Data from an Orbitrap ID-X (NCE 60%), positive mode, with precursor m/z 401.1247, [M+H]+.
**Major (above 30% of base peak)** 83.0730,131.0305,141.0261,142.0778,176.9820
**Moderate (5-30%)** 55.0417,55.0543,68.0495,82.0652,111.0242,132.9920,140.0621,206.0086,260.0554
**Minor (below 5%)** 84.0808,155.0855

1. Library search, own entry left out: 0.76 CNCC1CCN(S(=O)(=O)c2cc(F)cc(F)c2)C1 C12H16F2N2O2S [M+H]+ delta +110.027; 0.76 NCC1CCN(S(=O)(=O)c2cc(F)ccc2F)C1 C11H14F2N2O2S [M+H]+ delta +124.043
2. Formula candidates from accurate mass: C14H17F5N4O4 (+1.1 ppm), C17H19F3N4O2S (-1.6 ppm), C17H25ClF3O3P (-1.9 ppm), C13H25ClN4O6S (-2.3 ppm), C25H15F3N2 (-3.3 ppm); 91 CHNOPSFCl formulas within 5 ppm
3. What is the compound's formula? C17H19F3N4O2S
4. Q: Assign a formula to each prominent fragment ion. 260.0554 C11H12F2NO2S+, 206.0086 C7H6F2NO2S+, 176.9820 C6H3F2O2S+, 142.0778 C6H9FN3+, 140.0621 C6H7FN3+, 83.0730 C5H9N+, 82.0652 C5H8N+, 55.0543 C4H7+
5. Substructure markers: 84.0808 = tetrahydropyridinium (piperidine type)
6. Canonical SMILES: Cc1ncnc(N(C)C2CCCN(S(=O)(=O)c3cc(F)cc(F)c3)C2)c1F
